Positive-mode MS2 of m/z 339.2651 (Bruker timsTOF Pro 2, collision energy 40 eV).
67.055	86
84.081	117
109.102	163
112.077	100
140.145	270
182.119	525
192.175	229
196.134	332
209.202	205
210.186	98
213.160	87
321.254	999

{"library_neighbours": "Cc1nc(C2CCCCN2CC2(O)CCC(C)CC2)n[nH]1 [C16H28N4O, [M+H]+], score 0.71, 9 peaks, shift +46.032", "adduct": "[M+H]+", "candidate_formulas": "C12H34N8OS (+0.6 ppm), C16H35FN2O4 (-0.8 ppm), C19H34N2O3 (+2.6 ppm), C13H35N6O2P (+5.7 ppm), C24H34O (-9.3 ppm); 13 CHNOPSFCl formulas within 10 ppm", "formula": "C19H34N2O3", "precursor_ion": "C19H35N2O3+", "fragments": "321.254 C19H33N2O2+, 196.134 C11H18NO2+, 192.175 C13H22N+, 182.119 C10H16NO2+, 140.145 C9H18N+", "diagnostic_ions": "84.081 = tetrahydropyridinium (piperidine type)", "smiles": "C1(C(=O)NC2CCN(CC3(O)CCC(C)CC3)CC2)CCOCC1"}
